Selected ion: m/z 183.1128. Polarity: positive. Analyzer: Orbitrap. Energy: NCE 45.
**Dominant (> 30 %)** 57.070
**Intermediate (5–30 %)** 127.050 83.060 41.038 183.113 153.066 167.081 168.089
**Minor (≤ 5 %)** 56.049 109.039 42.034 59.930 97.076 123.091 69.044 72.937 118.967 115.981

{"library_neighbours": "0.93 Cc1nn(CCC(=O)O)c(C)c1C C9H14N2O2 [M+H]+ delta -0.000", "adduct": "[M+H]+", "formula": "C9H14N2O2", "precursor_ion": "C9H15N2O2+", "fragments": "127.050 C5H7N2O2+, 83.060 C4H7N2+, 57.070 C4H9+", "neutral_losses": "C4H8 (butene) to 127.050", "smiles": "Cn1nc(C(C)(C)C)cc1C(=O)O"}
